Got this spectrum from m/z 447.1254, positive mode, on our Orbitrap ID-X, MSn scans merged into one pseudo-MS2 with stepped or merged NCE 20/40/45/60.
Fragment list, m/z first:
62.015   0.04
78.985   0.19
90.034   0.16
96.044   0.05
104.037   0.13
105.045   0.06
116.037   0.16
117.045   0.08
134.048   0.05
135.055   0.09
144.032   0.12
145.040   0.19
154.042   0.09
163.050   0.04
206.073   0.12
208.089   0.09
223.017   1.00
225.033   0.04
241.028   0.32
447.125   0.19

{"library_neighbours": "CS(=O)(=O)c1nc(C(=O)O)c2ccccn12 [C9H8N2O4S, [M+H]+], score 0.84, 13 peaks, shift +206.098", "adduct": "[M+H]+", "formula": "C21H23ClN4O3S", "smiles": "Cc1ccc(Cl)cc1N1CCC(CNC(=O)c2nc(S(C)(=O)=O)n3ccccc23)C1"}
